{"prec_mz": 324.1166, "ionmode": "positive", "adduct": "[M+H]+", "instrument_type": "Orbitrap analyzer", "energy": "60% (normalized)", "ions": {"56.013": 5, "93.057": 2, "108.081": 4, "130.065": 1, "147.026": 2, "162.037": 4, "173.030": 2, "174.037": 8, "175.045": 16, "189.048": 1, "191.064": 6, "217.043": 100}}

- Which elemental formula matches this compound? C18H17N3OS
- Fragmentation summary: 217.043 C11H9N2OS+; 175.045 C10H9NS+; 174.037 C10H8NS+
- Give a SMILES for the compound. Cc1cccc(NC(=O)NCc2cncc(-c3ccsc3)c2)c1
